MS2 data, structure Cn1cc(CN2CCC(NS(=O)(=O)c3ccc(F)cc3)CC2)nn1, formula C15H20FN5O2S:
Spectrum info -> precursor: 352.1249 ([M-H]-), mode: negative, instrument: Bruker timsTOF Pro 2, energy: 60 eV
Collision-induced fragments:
over 30%: 95.030 / 110.040 / 158.992 / 174.000 / 200.017 | 5 to 30%: 111.020
